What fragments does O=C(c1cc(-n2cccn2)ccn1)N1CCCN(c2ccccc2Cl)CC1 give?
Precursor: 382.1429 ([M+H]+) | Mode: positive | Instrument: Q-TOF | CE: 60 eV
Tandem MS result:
(69.0449,5%)(C3H5N2+) (76.0183,12%)(C5H2N+) (117.0450,4%)(C7H5N2+) (130.0656,12%)(C9H8N+) (140.0267,6%)(C7H7ClN+) (144.0562,100%)(C8H6N3+) (171.0672,6%)(C9H7N4+) (172.0511,4%)(C9H6N3O+) (199.0979,3%)(C11H11N4+) (215.0930,3%)(C11H11N4O+)
